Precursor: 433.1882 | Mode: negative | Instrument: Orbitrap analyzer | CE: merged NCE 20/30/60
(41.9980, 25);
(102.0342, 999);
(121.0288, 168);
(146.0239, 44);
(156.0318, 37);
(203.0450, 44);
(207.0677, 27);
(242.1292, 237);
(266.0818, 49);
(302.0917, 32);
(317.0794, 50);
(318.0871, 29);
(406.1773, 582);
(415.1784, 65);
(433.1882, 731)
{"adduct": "[M-H]-", "candidate_formulas": "C24H26N4O4 (+0.2 ppm), C22H34ClF2O2P (+0.4 ppm), C19H26F4N4O3 (+3.2 ppm), C13H28F2N6O8 (+4.2 ppm), C20H34O8S (-4.5 ppm); 78 CHNOPSFCl formulas within 5 ppm", "formula": "C24H26N4O4", "fragments": "302.0917 C18H12N3O2-, 242.1292 C14H16N3O-, 156.0318 C9H4N2O-, 146.0239 C8H4NO2-, 121.0288 C7H5O2-, 102.0342 C7H4N-", "diagnostic_ions": "41.9980 = cyanate", "smiles": "c1ccc2c(CNC(=O)c3ccc(C(=O)OC)cc3)nn(CCN3CCCC3)c(=O)c2c1"}
